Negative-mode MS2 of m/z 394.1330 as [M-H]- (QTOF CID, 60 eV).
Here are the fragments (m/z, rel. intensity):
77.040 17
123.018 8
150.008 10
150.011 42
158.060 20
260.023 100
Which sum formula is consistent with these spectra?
C22H22ClN3O2
Name:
1-benzyl-N-[1-(4-chlorophenyl)-2-methylpropyl]-6-oxo-1,6-dihydropyridazine-3-carboxamide
Assigned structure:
CC(C)C(NC(=O)c1ccc(=O)n(Cc2ccccc2)n1)c1ccc(Cl)cc1
